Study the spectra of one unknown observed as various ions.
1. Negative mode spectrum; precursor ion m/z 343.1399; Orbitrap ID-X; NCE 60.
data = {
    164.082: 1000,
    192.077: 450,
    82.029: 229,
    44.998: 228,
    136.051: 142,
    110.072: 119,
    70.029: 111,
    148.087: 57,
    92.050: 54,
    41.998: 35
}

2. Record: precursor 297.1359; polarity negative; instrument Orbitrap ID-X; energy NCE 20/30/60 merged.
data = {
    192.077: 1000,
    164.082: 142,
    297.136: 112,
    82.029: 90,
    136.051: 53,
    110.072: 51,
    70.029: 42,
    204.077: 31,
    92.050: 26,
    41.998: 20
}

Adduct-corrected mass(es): 298.1417 from 343.1399 as [M+HCOO]-, 298.1432 from 297.1359 as [M-H]-.
Q: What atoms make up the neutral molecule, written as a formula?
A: C16H18N4O2
Q: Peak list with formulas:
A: from the [M-H]- precursor, 192.077 C9H10N3O2-; 164.082 C8H10N3O-; 136.051 C6H6N3O-; 110.072 C5H8N3-; 82.029 C4H4NO-
Q: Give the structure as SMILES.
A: Cc1n[nH]c(C)c1NC(=O)C1CC(=O)N(c2ccccc2)C1
